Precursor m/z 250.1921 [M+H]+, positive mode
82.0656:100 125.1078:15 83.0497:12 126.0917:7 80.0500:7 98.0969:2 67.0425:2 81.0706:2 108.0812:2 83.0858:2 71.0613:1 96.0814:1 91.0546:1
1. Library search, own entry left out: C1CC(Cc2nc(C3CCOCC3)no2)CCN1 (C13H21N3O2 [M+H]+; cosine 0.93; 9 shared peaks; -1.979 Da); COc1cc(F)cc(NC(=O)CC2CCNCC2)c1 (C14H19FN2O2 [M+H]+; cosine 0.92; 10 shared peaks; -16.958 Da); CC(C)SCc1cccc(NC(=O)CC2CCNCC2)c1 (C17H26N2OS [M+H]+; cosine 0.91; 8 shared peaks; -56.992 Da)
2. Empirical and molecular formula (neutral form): C14H23N3O
3. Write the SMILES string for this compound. C1CCC(c2noc(CC3CCNCC3)n2)CC1
4. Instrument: Bruker timsTOF Pro 2
5. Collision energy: 40 eV
6. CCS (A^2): 164.5
